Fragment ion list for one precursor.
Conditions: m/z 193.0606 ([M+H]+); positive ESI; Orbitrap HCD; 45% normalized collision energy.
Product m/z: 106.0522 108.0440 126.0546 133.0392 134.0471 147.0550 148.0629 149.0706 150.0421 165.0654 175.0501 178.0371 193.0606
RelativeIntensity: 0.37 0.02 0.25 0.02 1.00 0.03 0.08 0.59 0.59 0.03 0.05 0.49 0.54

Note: [M+H]+ assumed; M = 193.0606 - 1.0073 = 192.0533 Da.
There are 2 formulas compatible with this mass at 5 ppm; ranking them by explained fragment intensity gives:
C9H8N2O3 -0.9 ppm, 100%
C7H10F2N2S +0.2 ppm, 24%
C7H10F2N2S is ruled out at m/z 134.0471, a fragment that C9H8N2O3 explains as C7H6N2O+.
Selected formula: C9H8N2O3 (error -0.9 ppm, RDBE 7).
Fragment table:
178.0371 C8H6N2O3+, loss of a methyl radical (CH3)
175.0501 C9H7N2O2+, loss of water (H2O)
165.0654 C8H9N2O2+, loss of carbon monoxide (CO)
150.0421 C7H6N2O2+, loss of C2H3O
149.0706 C8H9N2O+, loss of carbon dioxide (CO2)
148.0629 C8H8N2O+, loss of CHO2
147.0550 C8H7N2O+, loss of formic acid (or H2O + CO) (CH2O2)
134.0471 C7H6N2O+, loss of C2H3O2
106.0522 C6H6N2+, loss of C3H3O3
Fragment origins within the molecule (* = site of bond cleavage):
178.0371 *Oc1ccn2c(C(=O)O)cnc2c1
175.0501 *C(=O)c1cnc2cc(OC)ccn12
149.0706 *c1cnc2cc(OC)ccn12
148.0629 *c1cnc2cc(OC)ccn12
The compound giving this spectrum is 7-METHOXYIMIDAZO[1,2-A]PYRIDINE-3-CARBOXYLIC ACID, C9H8N2O3, SMILES COc1ccn2c(C(=O)O)cnc2c1.
